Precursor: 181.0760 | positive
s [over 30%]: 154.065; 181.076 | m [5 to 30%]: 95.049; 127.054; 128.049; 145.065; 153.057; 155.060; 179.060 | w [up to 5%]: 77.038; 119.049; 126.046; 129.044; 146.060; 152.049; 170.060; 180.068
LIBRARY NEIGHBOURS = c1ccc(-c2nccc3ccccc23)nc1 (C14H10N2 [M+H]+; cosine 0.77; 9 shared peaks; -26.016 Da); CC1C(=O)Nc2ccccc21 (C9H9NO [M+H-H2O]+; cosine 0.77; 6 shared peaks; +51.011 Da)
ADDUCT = [M+H]+
FORMULA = C12H8N2
PRECURSOR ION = C12H9N2+
RDBE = 10
SMILES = c1cnc2c(c1)ccc1cccnc12
NAME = 1,10-phenanthroline
INSTRUMENT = Orbitrap ID-X
COLLISION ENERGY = 75% (normalized)
